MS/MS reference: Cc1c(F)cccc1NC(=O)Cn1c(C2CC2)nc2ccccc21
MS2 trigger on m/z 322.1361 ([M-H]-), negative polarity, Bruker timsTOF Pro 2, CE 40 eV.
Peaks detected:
big peaks (> 30 %) at m/z 157.077 169.077.
mid-size peaks (5–30 %) at m/z 124.057 154.053 155.061 156.069 171.093.
small peaks (≤ 5 %) at m/z 150.037 167.062 197.073.
Ion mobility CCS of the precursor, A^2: 180.0
